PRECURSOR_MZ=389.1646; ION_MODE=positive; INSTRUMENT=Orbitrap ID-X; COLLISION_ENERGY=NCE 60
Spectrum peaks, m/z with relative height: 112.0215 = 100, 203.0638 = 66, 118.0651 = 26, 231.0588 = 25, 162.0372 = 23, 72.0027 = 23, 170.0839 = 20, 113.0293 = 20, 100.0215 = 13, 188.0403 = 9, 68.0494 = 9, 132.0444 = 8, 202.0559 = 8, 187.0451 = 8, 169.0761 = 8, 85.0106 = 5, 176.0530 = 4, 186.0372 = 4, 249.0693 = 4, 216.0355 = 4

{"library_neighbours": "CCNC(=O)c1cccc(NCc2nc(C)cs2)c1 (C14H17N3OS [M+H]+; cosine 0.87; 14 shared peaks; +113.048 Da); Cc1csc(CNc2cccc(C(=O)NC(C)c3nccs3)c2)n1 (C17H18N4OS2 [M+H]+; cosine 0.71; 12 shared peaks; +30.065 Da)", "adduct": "[M+H]+", "formula": "C19H24N4O3S", "fragments": "203.0638 C11H11N2S+, 118.0651 C8H8N+, 112.0215 C5H6NS+", "smiles": "COCC(=O)N1CCN(C(=O)c2cccc(NCc3nc(C)cs3)c2)CC1"}
